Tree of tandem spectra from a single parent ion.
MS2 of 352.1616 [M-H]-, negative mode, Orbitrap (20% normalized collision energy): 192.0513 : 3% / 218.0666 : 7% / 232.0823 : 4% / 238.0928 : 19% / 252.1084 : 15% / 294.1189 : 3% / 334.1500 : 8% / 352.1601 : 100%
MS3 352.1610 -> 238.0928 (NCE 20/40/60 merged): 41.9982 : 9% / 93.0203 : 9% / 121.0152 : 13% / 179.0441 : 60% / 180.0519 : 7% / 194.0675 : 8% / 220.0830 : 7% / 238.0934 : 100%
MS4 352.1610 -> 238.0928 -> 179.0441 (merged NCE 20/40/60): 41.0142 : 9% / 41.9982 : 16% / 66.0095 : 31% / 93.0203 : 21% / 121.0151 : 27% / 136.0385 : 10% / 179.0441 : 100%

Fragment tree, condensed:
C15H22N5O5- -(C6H10O2)-> C9H12N5O3- -(C3H7O)-> C6H5N5O2-
Formula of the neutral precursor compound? C15H23N5O5. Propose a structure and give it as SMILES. C=CCOCC(O)Cn1c(NCC(C)O)nc2c1c(=O)[nH]c(=O)n2C.
